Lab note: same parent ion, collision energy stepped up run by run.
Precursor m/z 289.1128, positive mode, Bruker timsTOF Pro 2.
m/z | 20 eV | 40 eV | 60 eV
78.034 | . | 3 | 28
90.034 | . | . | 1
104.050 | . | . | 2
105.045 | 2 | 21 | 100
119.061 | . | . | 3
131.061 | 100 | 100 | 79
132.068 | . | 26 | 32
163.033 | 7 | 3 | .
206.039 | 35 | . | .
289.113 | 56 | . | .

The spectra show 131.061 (C8H7N2+) as the strongest signal at low energy, with 105.045 (C6H5N2+) taking its place at high energy.
Identify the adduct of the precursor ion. [M+H]+. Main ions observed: 132.068 C8H8N2+; 131.061 C8H7N2+; 105.045 C6H5N2+. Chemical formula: C14H16N4OS. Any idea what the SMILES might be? c1(SCc2cn3ccccc3n2)nnc(C(C)(C)C)o1. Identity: 2-tert-butyl-5-[({imidazo[1,2-a]pyridin-2-yl}methyl)sulfanyl]-1,3,4-oxadiazole.
